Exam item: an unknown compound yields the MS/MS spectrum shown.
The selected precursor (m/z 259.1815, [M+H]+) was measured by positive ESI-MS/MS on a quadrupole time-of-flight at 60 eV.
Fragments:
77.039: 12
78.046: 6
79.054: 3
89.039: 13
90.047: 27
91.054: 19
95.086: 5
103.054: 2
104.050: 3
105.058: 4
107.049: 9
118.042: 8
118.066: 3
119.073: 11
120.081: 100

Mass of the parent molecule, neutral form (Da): 258.1732
Which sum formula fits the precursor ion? C16H23N2O+
Which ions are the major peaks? 120.081 C8H10N+; 119.073 C8H9N+; 118.042 C8H6O+; 107.049 C7H7O+; 91.054 C7H7+; 90.047 C7H6+; 89.039 C7H5+; 77.039 C6H5+
Calculated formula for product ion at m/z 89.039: C7H5+
What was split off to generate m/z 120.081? C8H13NO
Any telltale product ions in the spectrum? 91.054 = benzyl/tropylium, 77.039 = phenyl
State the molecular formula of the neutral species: C16H22N2O
DBE: 7
Substructures: amide; secondary amine; benzene ring
Proposed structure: c1cc(CNC2CC3CCC2C3)ccc1C(=O)NC
Which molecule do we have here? 4-[({bicyclo[2.2.1]heptan-2-yl}amino)methyl]-N-methylbenzamide
